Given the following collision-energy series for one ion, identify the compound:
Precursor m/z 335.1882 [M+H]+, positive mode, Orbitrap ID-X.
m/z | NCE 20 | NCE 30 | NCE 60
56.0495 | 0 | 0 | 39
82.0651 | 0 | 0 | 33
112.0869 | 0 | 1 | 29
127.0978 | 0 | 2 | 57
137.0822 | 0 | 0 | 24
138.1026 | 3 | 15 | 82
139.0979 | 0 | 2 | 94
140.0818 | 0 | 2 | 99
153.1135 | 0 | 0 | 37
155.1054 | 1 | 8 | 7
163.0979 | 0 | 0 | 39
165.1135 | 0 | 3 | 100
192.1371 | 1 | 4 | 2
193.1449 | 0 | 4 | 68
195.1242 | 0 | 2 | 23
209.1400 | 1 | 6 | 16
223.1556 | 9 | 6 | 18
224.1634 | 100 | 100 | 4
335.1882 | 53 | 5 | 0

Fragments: 223.1556 C11H19N4O+; 209.1400 C10H17N4O+; 195.1242 C9H15N4O+; 193.1449 C10H17N4+; 165.1135 C8H13N4+; 163.0979 C8H11N4+; 153.1135 C7H13N4+; 139.0979 C6H11N4+
Formula: C17H23FN4O2
Smiles: COC1CCN(c2nnc(C(C)Oc3ccccc3F)n2C)CC1
